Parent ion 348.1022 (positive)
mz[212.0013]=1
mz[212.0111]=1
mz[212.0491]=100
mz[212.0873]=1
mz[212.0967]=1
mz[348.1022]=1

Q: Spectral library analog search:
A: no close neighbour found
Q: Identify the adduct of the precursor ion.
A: [M+H]+
Q: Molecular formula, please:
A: C16H17N3O4S
Q: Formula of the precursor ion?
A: C16H18N3O4S+
Q: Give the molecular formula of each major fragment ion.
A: 212.0491 C8H10N3O2S+
Q: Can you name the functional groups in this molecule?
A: amide, methoxy, benzene ring, thiazole
Q: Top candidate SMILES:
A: COc1ccc2c(c1)OCCN(C(=O)c1csc(NC(C)=O)n1)C2
Q: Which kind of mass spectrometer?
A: Orbitrap ID-X
Q: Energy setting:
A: NCE 15
